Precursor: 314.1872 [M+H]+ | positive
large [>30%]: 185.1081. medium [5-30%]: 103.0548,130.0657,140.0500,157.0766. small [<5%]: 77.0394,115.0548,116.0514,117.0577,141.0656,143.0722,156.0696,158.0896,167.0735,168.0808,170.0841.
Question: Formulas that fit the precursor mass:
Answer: C12H29Cl2N5 (-0.2 ppm), C18H23N3O2 (+2.9 ppm), C8H24FN9OS (-3.0 ppm), C10H27N5O4S (+4.9 ppm), C14H29ClFNO3 (-6.6 ppm); 26 CHNOPSFCl formulas within 10 ppm
Question: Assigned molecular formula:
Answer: C18H23N3O2
Question: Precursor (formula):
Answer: C18H24N3O2+
Question: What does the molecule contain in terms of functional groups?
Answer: carboxylic acid, tertiary amine, benzene ring, pyrrolidine, pyrazole
Question: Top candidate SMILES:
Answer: CCn1cc(CN2CCCC2CC(=O)O)c(-c2ccccc2)n1
Question: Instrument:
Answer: Bruker timsTOF Pro 2
Question: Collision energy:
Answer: stepped 20/40/60 eV
Question: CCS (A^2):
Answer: 173.1
